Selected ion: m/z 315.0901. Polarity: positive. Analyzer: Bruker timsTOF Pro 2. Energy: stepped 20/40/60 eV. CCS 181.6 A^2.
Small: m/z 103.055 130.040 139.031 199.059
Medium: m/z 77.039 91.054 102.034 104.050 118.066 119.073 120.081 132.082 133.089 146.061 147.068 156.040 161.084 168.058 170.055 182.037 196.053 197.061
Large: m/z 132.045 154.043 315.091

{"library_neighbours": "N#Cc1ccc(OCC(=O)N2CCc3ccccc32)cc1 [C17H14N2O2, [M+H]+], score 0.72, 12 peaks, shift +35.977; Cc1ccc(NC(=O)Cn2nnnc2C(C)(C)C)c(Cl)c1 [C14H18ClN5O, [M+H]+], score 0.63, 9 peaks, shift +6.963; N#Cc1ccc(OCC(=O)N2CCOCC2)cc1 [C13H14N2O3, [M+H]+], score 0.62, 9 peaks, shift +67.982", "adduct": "[M+H]+", "formula": "C17H15ClN2O2", "precursor_ion": "C17H16ClN2O2+", "fragments": "168.058 C9H11ClN+; 154.043 C8H9ClN+; 132.045 C8H6NO+", "smiles": "Cc1cc(Cl)cc(C)c1NC(=O)COc1ccc(C#N)cc1", "name": "N-(4-chloro-2,6-dimethylphenyl)-2-(4-cyanophenoxy)acetamide"}
